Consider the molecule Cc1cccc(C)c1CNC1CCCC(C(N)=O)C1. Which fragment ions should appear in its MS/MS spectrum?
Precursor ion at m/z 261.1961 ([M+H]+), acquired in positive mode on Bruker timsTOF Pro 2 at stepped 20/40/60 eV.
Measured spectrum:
77.0384	5
91.0544	20
103.0544	4
104.0620	5
115.0544	2
117.0701	5
119.0859	100
261.1964	23
